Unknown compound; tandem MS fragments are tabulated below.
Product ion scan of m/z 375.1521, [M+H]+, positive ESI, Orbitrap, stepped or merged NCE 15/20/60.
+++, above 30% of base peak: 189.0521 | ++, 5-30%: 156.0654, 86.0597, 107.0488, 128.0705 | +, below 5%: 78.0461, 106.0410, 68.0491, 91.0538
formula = C17H21F3N2O4
groups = amide, alcohol, benzene ring, pyrrolidine, trifluoromethyl
smiles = c1cc(CN(C)C(=O)C2CC(O)CN2C(C)=O)ccc1OCC(F)(F)F
